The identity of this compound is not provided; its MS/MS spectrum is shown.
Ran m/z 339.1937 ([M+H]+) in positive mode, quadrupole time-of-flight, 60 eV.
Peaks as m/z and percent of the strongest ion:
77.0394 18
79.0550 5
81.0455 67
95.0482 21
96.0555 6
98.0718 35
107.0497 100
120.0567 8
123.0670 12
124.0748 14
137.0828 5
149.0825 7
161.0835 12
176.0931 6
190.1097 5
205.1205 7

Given [M+H]+, one obtains M = 339.1937 - 1.0073 = 338.1864 Da.
35 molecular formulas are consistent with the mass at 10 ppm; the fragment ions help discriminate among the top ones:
C15H23FN6O2 -0.7 ppm, 100%
C18H22N6O +2.7 ppm, 100%
C17H26N2O5 +6.7 ppm, 100%
Spectrum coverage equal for C18H22N6O and C17H26N2O5. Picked C18H22N6O, +2.7 ppm, RDBE 11.
Consistent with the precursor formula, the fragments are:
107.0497 C7H7O+, loss of C11H16N6; hydroxybenzyl
98.0718 C4H8N3+, loss of C14H15N3O
95.0482 C6H7O+, loss of C12H16N6
81.0455 C4H5N2+, loss of C14H18N4O
77.0394 C6H5+, loss of C12H18N6O; phenyl
Compound: Cc1cc(N)n(-c2cc(N(C)C(C)Cc3ccc(O)cc3)ncn2)n1; Formula: C18H22N6O
